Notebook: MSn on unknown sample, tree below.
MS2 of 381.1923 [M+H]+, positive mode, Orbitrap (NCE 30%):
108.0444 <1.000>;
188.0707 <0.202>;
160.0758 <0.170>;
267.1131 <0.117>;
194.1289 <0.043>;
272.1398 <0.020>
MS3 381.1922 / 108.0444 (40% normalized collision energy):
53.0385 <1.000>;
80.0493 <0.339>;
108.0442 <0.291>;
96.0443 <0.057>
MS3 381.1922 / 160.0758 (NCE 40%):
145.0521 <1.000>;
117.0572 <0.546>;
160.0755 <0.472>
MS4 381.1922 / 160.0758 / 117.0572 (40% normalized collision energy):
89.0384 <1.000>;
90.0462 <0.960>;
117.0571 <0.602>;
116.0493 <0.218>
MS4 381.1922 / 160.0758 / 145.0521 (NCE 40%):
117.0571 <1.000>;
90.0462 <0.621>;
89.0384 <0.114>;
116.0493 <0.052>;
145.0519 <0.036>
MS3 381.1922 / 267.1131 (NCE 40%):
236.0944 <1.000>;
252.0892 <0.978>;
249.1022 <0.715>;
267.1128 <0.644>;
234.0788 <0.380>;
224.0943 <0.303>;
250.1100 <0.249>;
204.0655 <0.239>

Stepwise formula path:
C21H25N4O3+, minus C15H19N3O2 gives C6H6NO+
C21H25N4O3+, minus C11H15N3O2 gives C10H10NO+, minus C2H3O gives C8H7N+
C21H25N4O3+, minus C11H15N3O2 gives C10H10NO+, minus CH3 gives C9H7NO+
Proposed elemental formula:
C21H24N4O3
Structure, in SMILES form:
COc1ccc2[nH]cc(CC(=O)N3CCN(C(=O)c4cccn4C)CC3)c2c1
